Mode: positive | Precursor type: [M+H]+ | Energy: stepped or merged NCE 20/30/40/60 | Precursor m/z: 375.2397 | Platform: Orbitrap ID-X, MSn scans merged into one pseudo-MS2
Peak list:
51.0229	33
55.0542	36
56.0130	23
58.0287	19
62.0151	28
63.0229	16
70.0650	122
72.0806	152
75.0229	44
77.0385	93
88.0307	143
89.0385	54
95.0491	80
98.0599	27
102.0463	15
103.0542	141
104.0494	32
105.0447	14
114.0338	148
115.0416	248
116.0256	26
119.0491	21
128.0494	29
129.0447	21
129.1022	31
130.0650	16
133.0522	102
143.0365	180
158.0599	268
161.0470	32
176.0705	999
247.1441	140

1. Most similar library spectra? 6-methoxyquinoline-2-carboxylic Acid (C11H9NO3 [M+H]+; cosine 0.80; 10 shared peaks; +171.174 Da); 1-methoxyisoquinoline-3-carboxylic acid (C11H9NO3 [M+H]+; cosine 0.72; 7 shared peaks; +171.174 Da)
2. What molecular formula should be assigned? C20H30N4O3
3. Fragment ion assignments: 176.0705 C10H10NO2+; 158.0599 C10H8NO+; 143.0365 C9H5NO+; 115.0416 C8H5N+; 72.0806 C4H10N+
4. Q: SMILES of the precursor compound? CNC(=O)C1CCCN1C(=O)NCC(c1cccc(OC)c1)N1CCCC1
